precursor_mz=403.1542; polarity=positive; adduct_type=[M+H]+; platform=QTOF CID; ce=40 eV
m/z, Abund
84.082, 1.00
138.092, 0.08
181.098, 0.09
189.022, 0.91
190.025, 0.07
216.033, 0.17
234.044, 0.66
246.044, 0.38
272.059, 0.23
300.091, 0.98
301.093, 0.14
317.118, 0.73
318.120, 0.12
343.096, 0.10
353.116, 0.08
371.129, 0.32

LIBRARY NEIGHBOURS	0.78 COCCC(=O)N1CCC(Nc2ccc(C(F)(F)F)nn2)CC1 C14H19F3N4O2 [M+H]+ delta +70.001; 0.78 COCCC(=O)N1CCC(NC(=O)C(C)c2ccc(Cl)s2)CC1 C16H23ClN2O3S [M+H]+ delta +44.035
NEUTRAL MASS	402.1459
FORMULA	C20H23ClN4O3
PRECURSOR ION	C20H24ClN4O3+
NEUTRAL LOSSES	CH4O (methanol) to 371.129
DIAGNOSTIC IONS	84.082 = tetrahydropyridinium (piperidine type)
GROUPS	amide, methoxy, benzene ring, piperidine, pyrimidine, aryl chloride
SMILES	COCCC(=O)N1CCC(NC(=O)c2ccnc(-c3ccc(Cl)cc3)n2)CC1
NAME	2-(4-chlorophenyl)-N-[1-(3-methoxypropanoyl)piperidin-4-yl]pyrimidine-4-carboxamide
